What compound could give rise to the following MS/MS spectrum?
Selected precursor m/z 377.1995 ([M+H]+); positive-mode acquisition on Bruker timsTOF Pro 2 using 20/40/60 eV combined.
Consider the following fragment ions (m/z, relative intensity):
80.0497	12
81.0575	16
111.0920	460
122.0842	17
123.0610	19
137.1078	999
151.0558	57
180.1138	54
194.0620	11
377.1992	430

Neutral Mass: 376.1911
Fragments: 151.0558 C9H8FO+, 137.1078 C8H13N2+, 111.0920 C6H11N2+
Formula: C19H25FN4O3
Rdbe: 9
Groups: urea; benzene ring; pyrazole; aryl fluoride
Smiles: Cc1nn(C)c(C)c1C(C)NC(=O)NCCc1cc(F)cc2c1OCOC2
